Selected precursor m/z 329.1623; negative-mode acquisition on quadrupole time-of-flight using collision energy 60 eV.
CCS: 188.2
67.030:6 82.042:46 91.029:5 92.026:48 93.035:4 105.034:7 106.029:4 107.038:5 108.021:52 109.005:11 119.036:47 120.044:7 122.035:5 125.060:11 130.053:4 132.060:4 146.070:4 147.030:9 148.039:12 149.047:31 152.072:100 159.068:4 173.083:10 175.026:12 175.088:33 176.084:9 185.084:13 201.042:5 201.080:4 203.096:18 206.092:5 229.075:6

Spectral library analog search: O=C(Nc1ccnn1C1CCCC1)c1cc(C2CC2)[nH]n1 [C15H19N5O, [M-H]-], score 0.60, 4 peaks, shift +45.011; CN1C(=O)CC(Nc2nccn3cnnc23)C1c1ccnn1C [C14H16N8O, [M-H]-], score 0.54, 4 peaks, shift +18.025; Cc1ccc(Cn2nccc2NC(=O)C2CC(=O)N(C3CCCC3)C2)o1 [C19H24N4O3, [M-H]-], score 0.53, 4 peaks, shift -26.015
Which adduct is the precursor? [M-H]-
Monoisotopic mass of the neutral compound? 330.1692
Candidate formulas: C17H22N4O3 (+1.2 ppm), C17H30O2S2 (+2.6 ppm), C16H26O7 (+5.2 ppm), C15H29F3S2 (+10.0 ppm); 41 CHNOPSFCl formulas within 10 ppm
Predicted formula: C17H22N4O3
Precursor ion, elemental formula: C17H21N4O3-
Formula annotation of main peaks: 203.096 C10H11N4O-, 185.084 C10H9N4-, 175.026 C7H3N4O2-, 152.072 C8H10NO2-, 149.047 C6H5N4O-, 108.021 C4H2N3O-, 92.026 C4H2N3-, 82.042 C3H4N3-
Elucidated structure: CC(C1CC1)n1nccc1NC(=O)c1coc(C2CCOCC2)n1
